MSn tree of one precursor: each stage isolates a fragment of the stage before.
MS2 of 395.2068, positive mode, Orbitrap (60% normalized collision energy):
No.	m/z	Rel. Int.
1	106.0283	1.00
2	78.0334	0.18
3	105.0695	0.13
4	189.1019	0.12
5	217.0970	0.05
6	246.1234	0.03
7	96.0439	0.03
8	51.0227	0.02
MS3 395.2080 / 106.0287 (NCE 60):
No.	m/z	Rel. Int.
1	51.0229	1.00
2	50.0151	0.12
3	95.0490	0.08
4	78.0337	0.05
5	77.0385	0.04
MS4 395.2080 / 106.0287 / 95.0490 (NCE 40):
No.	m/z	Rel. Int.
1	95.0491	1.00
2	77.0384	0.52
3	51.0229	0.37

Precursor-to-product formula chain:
C22H27N4O3+, minus C16H23N3O2 gives C6H4NO+
Q: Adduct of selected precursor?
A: [M+H]+
Q: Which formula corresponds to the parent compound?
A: C22H26N4O3
Q: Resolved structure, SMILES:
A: N(CC(=O)NCCc1ccccc1)C(=O)C1CCCN(C(=O)c2ccncc2)C1
Q: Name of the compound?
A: N-(2-phenylethyl)-2-{[1-(pyridine-4-carbonyl)piperidin-3-yl]formamido}acetamide
